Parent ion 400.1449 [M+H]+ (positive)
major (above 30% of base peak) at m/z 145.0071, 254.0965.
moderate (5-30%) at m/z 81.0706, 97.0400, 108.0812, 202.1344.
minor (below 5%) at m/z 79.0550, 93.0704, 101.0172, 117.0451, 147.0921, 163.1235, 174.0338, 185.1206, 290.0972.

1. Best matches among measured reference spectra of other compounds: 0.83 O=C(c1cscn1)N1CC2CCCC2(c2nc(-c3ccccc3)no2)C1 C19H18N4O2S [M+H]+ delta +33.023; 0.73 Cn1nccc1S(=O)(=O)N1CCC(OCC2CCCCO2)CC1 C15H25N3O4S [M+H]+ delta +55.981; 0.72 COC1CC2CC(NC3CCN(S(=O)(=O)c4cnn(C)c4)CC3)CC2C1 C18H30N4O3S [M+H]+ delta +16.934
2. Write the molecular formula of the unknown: C19H21N5O3S
3. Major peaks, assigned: 145.0071 C4H5N2O2S+, 108.0812 C7H10N+, 81.0706 C6H9+
4. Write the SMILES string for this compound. C1C2CCCC2(c2nc(-c3ccccc3)no2)CN1S(=O)(=O)c1ccnn1C
5. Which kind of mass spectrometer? Bruker timsTOF Pro 2
6. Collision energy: 40 eV
7. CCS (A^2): 189.4
